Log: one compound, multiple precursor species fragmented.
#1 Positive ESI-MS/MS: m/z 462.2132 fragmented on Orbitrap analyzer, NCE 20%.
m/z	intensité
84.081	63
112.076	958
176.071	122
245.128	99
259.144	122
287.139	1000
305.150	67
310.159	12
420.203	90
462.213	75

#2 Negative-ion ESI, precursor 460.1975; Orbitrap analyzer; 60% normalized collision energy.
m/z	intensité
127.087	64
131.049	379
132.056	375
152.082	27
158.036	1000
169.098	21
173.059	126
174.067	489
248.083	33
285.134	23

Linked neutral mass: 461.2059 from 462.2132 as [M+H]+, 461.2048 from 460.1975 as [M-H]-
Q: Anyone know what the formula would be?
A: C25H27N5O4
Q: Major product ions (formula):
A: from the [M+H]+ precursor, 420.203 C23H26N5O3+, 259.144 C15H19N2O2+, 245.128 C14H17N2O2+, 176.071 C10H10NO2+, 112.076 C6H10NO+
Q: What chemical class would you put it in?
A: Oxadiazoles
Q: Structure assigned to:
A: N-[4-(5-{1-[2-(4-ACETAMIDOPHENYL)ACETYL]PIPERIDIN-3-YL}-1,2,4-OXADIAZOL-3-YL)PHENYL]ACETAMIDE
Q: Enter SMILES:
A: CC(=O)Nc1ccc(CC(=O)N2CCCC(c3nc(-c4ccc(NC(C)=O)cc4)no3)C2)cc1
